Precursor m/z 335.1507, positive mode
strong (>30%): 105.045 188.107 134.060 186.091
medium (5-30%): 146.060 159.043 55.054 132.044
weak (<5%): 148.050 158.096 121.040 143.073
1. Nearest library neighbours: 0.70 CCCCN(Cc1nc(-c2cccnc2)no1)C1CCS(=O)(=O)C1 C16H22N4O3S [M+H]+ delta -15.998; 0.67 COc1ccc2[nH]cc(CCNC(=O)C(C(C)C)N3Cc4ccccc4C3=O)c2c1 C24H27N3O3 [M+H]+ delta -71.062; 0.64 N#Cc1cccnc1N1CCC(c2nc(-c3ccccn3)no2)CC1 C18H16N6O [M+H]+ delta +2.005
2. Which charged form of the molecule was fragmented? [M+H]+
3. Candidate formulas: C16H27FO2S2 (-0.7 ppm), C19H18N4O2 (+1.3 ppm), C11H22F4N4OS (-4.9 ppm), C10H25Cl2FN6O (-5.0 ppm); 30 CHNOPSFCl formulas within 5 ppm
4. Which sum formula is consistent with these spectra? C19H18N4O2
5. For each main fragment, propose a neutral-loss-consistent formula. 188.107 C12H14NO+, 186.091 C12H12NO+, 146.060 C9H8NO+, 134.060 C8H8NO+, 105.045 C6H5N2+
6. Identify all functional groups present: lactam, benzene ring, pyridine
7. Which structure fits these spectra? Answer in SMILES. CC(C)C(c1nc(-c2cccnc2)no1)N1Cc2ccccc2C1=O
8. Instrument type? Orbitrap ID-X
9. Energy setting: 45% (normalized)
